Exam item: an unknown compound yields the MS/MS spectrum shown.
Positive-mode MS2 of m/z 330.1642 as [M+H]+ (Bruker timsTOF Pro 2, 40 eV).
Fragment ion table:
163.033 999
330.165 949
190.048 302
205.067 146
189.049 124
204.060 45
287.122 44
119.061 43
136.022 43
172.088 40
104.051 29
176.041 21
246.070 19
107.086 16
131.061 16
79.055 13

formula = C18H23N3OS
groups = amide, pyridine, thiazole
smiles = CC(NC(=O)CCC1CCCC1)c1nc(-c2ccncc2)cs1
